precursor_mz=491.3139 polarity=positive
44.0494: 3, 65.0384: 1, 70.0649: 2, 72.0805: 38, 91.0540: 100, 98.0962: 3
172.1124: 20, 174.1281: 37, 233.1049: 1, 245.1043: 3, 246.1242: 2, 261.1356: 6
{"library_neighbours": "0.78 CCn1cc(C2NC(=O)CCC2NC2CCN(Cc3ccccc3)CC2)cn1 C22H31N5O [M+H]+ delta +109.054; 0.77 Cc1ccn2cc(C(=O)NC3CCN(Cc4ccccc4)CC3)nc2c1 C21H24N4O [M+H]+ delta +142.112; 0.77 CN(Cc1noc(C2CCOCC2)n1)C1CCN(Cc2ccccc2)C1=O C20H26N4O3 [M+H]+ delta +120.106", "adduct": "[M+H]+", "neutral_mass": "490.3056", "candidate_formulas": "C28H38N6O2 (+2.0 ppm), C24H43F5O4 (-3.1 ppm), C33H40F2O (+3.9 ppm), C18H44FN6O6P (+4.5 ppm); 54 CHNOPSFCl formulas within 5 ppm", "formula": "C28H38N6O2", "class": "Piperidines / Benzylpiperidines", "smiles": "C1CN(C)CCCN1c1nc(NC2CCN(Cc3ccccc3)CC2)c2cc(OC)c(OC)cc2n1", "instrument": "Orbitrap ID-X", "collision_energy": "60% (normalized)"}
